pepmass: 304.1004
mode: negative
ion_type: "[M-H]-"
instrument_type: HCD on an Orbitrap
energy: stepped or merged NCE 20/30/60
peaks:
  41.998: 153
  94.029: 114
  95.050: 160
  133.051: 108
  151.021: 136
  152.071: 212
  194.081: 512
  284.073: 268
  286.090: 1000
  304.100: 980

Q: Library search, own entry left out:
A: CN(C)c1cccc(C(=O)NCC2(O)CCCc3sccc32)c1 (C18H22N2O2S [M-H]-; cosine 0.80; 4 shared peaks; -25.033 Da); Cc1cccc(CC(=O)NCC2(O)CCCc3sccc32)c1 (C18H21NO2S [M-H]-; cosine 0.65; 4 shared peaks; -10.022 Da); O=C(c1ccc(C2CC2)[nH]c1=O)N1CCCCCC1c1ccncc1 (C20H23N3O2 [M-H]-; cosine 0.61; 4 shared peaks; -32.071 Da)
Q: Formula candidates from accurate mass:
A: C17H12FN5 (0.0 ppm), C9H16FN7O2S (+2.1 ppm), C16H19NO3S (-2.9 ppm), C7H18F2N5O4P (+4.0 ppm), C6H15ClF3N9 (-4.7 ppm); 20 CHNOPSFCl formulas within 5 ppm
Q: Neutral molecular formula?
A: C16H19NO3S
Q: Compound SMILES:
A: c12sccc1C(O)(CNC(=O)c1cc(C)oc1C)CCC2
